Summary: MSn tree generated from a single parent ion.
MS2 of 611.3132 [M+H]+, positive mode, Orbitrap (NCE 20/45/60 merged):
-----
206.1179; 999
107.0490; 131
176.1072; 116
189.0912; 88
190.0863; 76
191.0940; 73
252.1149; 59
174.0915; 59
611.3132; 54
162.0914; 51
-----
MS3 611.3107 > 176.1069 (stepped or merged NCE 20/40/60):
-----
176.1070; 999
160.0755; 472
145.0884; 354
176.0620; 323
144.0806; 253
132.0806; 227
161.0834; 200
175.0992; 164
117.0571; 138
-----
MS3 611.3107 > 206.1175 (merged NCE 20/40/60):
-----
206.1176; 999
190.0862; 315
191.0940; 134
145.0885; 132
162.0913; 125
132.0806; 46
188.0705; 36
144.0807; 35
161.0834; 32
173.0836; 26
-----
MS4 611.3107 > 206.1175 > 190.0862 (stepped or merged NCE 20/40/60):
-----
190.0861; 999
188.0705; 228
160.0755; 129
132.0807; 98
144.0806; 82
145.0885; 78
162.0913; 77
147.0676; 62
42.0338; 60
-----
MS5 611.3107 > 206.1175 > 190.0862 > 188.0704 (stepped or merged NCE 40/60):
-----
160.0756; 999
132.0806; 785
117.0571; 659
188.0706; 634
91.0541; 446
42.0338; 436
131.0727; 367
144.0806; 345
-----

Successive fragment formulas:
C37H43N2O6+ -(C26H29NO5)-> C11H14NO+
C37H43N2O6+ -(C25H27NO4)-> C12H16NO2+ -(CH4)-> C11H12NO2+ -(H2)-> C11H10NO2+
Formula	C37H42N2O6
Smiles	COc1cc2c(cc1OC)C(Cc1ccc(O)c(Oc3cc4c(cc3OC)CCN(C)C4Cc3ccc(O)cc3)c1)N(C)CC2
Name	Liensinine
